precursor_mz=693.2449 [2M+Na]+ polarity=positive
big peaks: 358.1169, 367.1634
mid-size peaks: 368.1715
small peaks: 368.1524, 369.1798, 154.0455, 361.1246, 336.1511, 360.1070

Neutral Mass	335.1270
Formula	C19H17N3O3
Instrument	Bruker timsTOF Pro 2
Collision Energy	60 eV
Ccs	266.5
